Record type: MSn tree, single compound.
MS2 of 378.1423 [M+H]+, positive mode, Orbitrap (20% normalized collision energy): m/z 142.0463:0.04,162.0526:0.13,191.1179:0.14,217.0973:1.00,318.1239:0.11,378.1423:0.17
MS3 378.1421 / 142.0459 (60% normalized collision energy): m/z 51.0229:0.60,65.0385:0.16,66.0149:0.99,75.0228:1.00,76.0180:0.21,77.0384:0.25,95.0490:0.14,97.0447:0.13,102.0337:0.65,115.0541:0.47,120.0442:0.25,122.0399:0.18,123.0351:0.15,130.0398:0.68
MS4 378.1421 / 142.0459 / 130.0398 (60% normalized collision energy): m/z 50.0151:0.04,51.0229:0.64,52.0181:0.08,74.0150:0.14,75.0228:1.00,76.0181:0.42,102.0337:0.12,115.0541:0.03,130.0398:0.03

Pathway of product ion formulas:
C19H19F3N3O2+, minus C12H13FN2O2 gives C7H6F2N+
{"formula": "C19H18F3N3O2", "smiles": "O=C(NCC1CC(=O)N(c2ccccc2)C1)Nc1ccccc1C(F)(F)F"}
